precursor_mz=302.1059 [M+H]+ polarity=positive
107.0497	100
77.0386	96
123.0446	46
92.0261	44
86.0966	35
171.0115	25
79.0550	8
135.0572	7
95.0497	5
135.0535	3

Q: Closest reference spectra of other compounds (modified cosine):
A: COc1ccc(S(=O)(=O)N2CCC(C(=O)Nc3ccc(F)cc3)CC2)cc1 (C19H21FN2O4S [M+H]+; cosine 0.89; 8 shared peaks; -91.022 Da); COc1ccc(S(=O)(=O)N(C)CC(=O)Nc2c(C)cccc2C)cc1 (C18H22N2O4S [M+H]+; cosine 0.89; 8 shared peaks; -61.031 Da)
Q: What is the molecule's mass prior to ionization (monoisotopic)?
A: 301.0984
Q: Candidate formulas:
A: C11H13F2N5O3 (-0.1 ppm), C13H19NO5S (+0.8 ppm), C15H21Cl2NO (-4.6 ppm), C13H20ClN3OS (-9.8 ppm); 39 CHNOPSFCl formulas within 10 ppm
Q: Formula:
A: C13H19NO5S
Q: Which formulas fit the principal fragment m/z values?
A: 107.0497 C7H7O+; 92.0261 C6H4O+; 77.0386 C6H5+
Q: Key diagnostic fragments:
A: 77.0386 = phenyl
Q: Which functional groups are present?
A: carboxylic acid, methoxy, sulfonamide, benzene ring
Q: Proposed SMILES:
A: COc1ccc(S(=O)(=O)N(CC(=O)O)CC(C)C)cc1
Q: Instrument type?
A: Bruker timsTOF Pro 2
Q: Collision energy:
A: 40 eV
Q: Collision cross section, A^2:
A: 161.9
